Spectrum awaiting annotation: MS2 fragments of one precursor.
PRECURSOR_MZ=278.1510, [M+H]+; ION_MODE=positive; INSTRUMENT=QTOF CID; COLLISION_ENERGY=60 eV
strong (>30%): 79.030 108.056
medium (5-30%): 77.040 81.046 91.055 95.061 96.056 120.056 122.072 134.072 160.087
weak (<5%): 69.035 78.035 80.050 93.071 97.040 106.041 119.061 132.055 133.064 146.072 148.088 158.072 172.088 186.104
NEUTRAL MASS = 277.1426
PRECURSOR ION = C14H20N3O3+
FRAGMENTS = 134.072 C7H8N3+, 122.072 C6H8N3+, 108.056 C5H6N3+, 81.046 C4H5N2+, 79.030 C4H3N2+
FORMULA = C14H19N3O3
RDBE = 7
GROUPS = carboxylic acid; aniline nitrogen; piperidine; pyrimidine
SMILES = O=C(O)C1CCC(C2CCN(c3ncccn3)CC2)O1
NAME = (2R,5S)-5-[1-(pyrimidin-2-yl)piperidin-4-yl]oxolane-2-carboxylic acid
